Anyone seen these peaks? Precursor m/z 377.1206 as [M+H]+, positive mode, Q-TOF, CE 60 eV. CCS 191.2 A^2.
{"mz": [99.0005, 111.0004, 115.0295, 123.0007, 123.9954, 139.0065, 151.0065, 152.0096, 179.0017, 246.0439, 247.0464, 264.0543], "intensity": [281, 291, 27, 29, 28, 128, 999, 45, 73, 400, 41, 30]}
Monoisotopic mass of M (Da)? 376.1125. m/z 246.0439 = C12H9ClN3O+. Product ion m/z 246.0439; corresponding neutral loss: C6H13NS. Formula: C18H21ClN4OS. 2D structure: CSC1CCN(C(=O)c2nc(C3CC3)n(-c3ccccc3Cl)n2)CC1.
